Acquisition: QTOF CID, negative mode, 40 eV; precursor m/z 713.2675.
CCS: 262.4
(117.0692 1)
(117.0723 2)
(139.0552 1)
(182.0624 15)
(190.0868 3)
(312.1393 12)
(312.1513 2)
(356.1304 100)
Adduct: [2M-H]-
Neutral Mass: 357.1376
Formula: C20H20FNO4
Name: (3S,4R)-1-[2-(4-fluorophenyl)-2-methoxyacetyl]-4-phenylpyrrolidine-3-carboxylic acid
Smiles: COC(C(=O)N1CC(C(=O)O)C(c2ccccc2)C1)c1ccc(F)cc1
